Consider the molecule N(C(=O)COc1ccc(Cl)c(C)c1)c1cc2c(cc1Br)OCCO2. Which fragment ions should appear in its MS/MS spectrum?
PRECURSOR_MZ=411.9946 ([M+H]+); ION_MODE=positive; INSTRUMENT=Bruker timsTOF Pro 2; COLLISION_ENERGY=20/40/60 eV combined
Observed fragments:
125.015 ... 10 "C7H6Cl+"
135.032 ... 8
137.059 ... 6 "C8H9O2+"
150.055 ... 10 "C8H8NO2+"
155.026 ... 8 "C8H8ClO+"
163.063 ... 7 "C9H9NO2+"
164.071 ... 100 "C9H10NO2+"
191.059 ... 8
192.066 ... 33 "C10H10NO3+"
333.076 ... 52 "C17H16ClNO4+"
411.998 ... 14 "C17H16BrClNO4+"
CCS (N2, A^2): 189.5
